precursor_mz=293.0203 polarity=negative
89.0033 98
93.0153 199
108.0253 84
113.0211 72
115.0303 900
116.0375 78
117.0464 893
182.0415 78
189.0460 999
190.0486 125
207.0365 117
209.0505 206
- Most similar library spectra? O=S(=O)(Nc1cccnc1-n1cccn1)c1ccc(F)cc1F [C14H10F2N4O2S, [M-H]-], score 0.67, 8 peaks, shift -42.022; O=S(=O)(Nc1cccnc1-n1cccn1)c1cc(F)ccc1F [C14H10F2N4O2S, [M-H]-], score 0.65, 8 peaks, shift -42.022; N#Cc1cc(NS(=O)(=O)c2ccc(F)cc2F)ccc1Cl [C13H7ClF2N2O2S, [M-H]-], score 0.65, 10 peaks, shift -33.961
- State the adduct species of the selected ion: [M-H]-
- Possible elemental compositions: C13H8F2N2O2S (+0.4 ppm), C14H12FO2PS (-1.3 ppm), C8H3F5N6O (-4.3 ppm), C9H17Cl2FO3S (+5.5 ppm); 72 CHNOPSFCl formulas within 10 ppm
- Which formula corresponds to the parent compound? C13H8F2N2O2S
- Structure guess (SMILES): N#Cc1cccc(NS(=O)(=O)c2ccc(F)cc2F)c1
- Which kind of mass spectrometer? Bruker timsTOF Pro 2
- Collision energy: 60 eV
- Collision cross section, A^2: 157.8
